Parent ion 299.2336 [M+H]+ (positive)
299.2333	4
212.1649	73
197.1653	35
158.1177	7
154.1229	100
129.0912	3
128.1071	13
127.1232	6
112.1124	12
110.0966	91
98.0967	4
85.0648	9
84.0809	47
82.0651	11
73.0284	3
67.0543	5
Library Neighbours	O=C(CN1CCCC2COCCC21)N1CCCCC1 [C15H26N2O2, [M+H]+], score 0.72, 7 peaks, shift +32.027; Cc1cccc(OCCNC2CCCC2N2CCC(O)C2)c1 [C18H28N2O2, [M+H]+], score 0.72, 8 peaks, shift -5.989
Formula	C16H30N2O3
Fragments	212.1649 C12H22NO2+; 154.1229 C9H16NO+; 110.0966 C7H12N+
Groups	amide; tertiary amine; piperidine
Smiles	N(C(=O)C(C)C)C1CCCN(CCOCC2CCCO2)C1
Instrument	Bruker timsTOF Pro 2
Collision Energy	40 eV
Ccs	172.3
